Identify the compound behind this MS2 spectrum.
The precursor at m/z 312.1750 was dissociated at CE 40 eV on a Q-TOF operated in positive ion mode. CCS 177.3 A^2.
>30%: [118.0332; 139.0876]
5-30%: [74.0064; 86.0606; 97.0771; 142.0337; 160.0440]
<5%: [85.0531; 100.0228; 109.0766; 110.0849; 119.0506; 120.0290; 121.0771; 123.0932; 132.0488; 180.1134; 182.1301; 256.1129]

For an [M+H]+ ion, the uncharged species has mass 312.1750 - 1.0073 = 311.1677 Da.
We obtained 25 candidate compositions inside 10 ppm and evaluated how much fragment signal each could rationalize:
C12H26FN3O3S -0.5 ppm, 64%
C15H25N3O2S +3.1 ppm, 98%
C8H22FN9OS +8.1 ppm, 94%
Only C15H25N3O2S explains m/z 160.0440, assigning it to C6H10NO2S+; C8H22FN9OS does not.
Highest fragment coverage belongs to C15H25N3O2S, which deviates by +3.1 ppm and has RDBE 5.
Top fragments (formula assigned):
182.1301 C9H16N3O+, loss of C6H10OS
160.0440 C6H10NO2S+, loss of C9H16N2
142.0337 C6H8NOS+, loss of C9H18N2O
139.0876 C7H11N2O+, loss of C8H15NOS
118.0332 C4H8NOS+, loss of C11H18N2O
110.0849 C6H10N2+, loss of C9H16NO2S
97.0771 C5H9N2+, loss of C10H17NO2S
86.0606 C4H8NO+, loss of C11H18N2OS
74.0064 C2H4NS+, loss of C13H22N2O2
Cleaved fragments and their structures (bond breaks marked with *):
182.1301 *N1CCOCC1c1c(C)n[nH]c1C
160.0440 *SCC(=O)N1CCOCC1*
142.0337 *N(*)C(=O)CSC(C)(C)C
139.0876 *OCC(*)c1c(C)n[nH]c1C
Annotation: Cc1n[nH]c(C)c1C1COCCN1C(=O)CSC(C)(C)C, C15H25N3O2S
